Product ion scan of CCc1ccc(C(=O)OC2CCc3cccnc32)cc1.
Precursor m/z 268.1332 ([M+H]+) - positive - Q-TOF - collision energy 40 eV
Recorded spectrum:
large [> 30 %]: 118.066 [C8H8N+]
medium [5–30 %]: 91.055 [C7H7+] 117.058 [C8H7N+]
CCS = 165.3
